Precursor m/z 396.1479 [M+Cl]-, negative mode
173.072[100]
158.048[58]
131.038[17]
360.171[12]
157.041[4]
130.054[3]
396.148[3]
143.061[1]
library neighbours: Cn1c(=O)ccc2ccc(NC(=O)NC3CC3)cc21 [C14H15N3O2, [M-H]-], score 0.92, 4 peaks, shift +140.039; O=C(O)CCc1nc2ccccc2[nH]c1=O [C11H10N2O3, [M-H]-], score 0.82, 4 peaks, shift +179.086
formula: C22H23N3O2
groups: urea, benzene ring, pyridine
smiles: Cn1c(=O)ccc2ccc(NC(=O)NC3(C)CCCc4ccccc43)cc21
instrument: Orbitrap ID-X, MSn scans merged into one pseudo-MS2
collision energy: NCE 20/30/40/60 merged
